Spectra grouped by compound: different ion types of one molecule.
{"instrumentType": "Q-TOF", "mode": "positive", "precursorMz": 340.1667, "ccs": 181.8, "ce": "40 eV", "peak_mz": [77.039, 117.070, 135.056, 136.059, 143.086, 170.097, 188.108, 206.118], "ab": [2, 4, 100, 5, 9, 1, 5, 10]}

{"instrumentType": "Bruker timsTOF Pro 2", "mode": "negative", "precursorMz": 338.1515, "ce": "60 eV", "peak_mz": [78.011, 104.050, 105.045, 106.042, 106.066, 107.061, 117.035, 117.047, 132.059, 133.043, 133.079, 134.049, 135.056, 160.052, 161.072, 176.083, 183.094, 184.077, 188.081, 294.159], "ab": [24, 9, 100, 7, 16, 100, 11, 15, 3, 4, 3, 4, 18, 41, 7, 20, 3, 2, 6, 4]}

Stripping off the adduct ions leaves 339.1594 from 340.1667 as [M+H]+, 339.1588 from 338.1515 as [M-H]-.
1. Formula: C19H21N3O3
2. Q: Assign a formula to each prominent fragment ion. from the [M-H]- precursor, 176.083 C9H10N3O-; 160.052 C8H6N3O-; 107.061 C6H7N2-; 105.045 C6H5N2-; 78.011 C3N3-
3. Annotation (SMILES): n1[nH]c2c(c1C(=O)N1CCC(c3ccccc3C(=O)O)CC1)CCC2
4. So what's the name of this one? 2-(1-{1H,4H,5H,6H-cyclopenta[c]pyrazole-3-carbonyl}piperidin-4-yl)benzoic acid
